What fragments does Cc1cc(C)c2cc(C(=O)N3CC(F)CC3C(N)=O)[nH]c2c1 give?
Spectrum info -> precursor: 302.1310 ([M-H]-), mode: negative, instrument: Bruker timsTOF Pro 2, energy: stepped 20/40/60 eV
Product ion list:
187.0880:100 282.1248:43 169.0776:29 302.1313:24 144.0821:23 239.1191:10 264.1143:6 143.0743:5 168.0693:3
Ion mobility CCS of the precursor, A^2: 172.1
